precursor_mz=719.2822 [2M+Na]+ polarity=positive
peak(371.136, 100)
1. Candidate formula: C16H20F4N2O2
2. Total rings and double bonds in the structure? 6
3. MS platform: Bruker timsTOF Pro 2
4. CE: 40 eV
5. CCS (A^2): 247.0
